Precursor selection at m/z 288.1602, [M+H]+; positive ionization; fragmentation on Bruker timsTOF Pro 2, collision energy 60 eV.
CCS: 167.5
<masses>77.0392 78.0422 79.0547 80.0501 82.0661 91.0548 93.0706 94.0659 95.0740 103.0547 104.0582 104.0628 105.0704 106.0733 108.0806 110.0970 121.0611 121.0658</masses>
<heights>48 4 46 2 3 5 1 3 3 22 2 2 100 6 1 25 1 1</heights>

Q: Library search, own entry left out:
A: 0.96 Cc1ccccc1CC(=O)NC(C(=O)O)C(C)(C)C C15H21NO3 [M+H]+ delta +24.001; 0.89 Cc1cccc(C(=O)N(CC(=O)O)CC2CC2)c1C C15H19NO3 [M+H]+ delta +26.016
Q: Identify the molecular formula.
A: C17H21NO3
Q: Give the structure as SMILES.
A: Cc1ccccc1CC(=O)N1CC2(CCCC2)C1C(=O)O
